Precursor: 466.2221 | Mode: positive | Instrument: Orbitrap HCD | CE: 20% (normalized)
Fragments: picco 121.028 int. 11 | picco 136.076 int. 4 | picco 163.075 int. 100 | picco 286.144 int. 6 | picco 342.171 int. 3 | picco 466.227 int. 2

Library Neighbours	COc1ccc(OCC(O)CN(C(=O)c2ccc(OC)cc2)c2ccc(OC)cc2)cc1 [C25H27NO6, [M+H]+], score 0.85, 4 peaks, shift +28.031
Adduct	[M+H]+
Neutral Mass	465.2151
Formula	C27H31NO6
Groups	amide; alcohol; methoxy; benzene ring
Smiles	COc1ccc(OCC(O)CN(C(=O)c2ccc(OC(C)C)cc2)c2ccc(OC)cc2)cc1
